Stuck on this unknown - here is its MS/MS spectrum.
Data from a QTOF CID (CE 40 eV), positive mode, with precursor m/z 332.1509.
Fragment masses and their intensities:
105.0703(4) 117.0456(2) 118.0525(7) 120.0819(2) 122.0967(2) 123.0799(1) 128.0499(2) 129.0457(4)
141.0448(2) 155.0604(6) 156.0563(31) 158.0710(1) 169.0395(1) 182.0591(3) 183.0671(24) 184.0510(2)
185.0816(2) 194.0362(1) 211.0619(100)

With [M+H]+ as the ion type, we get M = 332.1509 - 1.0073 = 331.1436.
Filtering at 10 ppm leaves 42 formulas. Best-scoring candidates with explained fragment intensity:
C19H17N5O +0.9 ppm, 100%
C16H18FN5O2 -2.5 ppm, 100%
C17H22N3O2P -4.0 ppm, 98%
C18H22ClN3O -4.6 ppm, 98%
C16H21N5OS -9.2 ppm, 99%
Result: C19H17N5O (+0.9 ppm, RDBE 14). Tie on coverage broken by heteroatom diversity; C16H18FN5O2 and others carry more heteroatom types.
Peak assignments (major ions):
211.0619 C11H7N4O+, loss of C8H11N
183.0671 C10H7N4+, loss of C9H11NO
156.0563 C9H6N3+, loss of C10H12N2O
105.0703 C8H9+, loss of C11H9N5O
Here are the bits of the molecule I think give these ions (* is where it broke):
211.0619 *C(=O)c1ccc(-n2ncc(C#N)c2N)cc1
183.0671 *c1ccc(-n2ncc(C#N)c2N)cc1
156.0563 *c1ccc(-n2ncc(*)c2N)cc1
105.0703 *c1cc(C)cc(C)c1
This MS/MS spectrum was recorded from Cc1cc(C)cc(NC(=O)c2ccc(-n3ncc(C#N)c3N)cc2)c1, which has the formula C19H17N5O.
